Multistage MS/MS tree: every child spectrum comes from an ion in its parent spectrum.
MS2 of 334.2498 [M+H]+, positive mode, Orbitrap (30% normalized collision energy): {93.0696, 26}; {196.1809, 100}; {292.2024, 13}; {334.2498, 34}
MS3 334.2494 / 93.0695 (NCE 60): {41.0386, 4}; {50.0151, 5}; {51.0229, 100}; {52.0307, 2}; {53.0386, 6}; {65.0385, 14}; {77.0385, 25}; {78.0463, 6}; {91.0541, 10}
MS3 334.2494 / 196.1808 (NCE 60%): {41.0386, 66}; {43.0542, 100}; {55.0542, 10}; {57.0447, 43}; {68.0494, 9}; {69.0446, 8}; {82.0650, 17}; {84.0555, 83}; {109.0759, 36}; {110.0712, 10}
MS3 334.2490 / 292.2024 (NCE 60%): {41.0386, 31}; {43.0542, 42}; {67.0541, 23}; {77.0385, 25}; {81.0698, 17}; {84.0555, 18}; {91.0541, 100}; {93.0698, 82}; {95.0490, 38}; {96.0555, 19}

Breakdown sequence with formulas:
C19H32N3O2+, minus C12H23N3O2 gives C7H9+
C19H32N3O2+, minus C8H10O2 gives C11H22N3+
C19H32N3O2+, minus C3H6 gives C16H26N3O2+
formula: C19H31N3O2
smiles: CC(C)CCn1ncc(NC(=O)C2CC23CCOCC3)c1C(C)C
